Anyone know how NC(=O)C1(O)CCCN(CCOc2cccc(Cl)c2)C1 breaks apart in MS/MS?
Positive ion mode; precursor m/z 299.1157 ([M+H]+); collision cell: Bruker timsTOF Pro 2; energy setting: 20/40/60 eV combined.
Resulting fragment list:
HIGH (>30%): 299.116	254.095. MID (5-30%): 126.091	281.105. LOW (<5%): 264.079	82.066	96.081	238.101	110.097	108.081	184.053	91.055	98.097	99.068	98.061	171.114.
CCS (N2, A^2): 170.6
